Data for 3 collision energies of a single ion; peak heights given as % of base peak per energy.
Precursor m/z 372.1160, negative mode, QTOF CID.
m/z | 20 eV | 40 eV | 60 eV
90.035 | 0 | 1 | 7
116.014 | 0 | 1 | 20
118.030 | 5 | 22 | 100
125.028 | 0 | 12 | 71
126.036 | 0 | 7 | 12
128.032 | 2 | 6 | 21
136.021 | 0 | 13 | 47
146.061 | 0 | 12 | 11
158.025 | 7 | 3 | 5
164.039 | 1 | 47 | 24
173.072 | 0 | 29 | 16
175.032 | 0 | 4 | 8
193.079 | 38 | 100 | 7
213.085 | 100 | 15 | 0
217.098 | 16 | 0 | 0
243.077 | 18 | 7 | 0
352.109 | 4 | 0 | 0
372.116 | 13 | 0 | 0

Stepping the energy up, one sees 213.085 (C10H11F2N2O-) lose its lead to 118.030 (C7H4NO-).
{"adduct": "[M-H]-", "fragments": "243.077 C13H11N2O3-; 217.098 C12H13N2O2-; 213.085 C10H11F2N2O-; 193.079 C10H10FN2O-; 173.072 C10H9N2O-; 164.039 C8H5FN2O-; 128.032 C6H4F2N-; 118.030 C7H4NO-", "formula": "C19H17F2N3O3", "smiles": "CCN(CC(=O)Nc1c(F)cccc1F)C(=O)Cc1noc2ccccc12"}
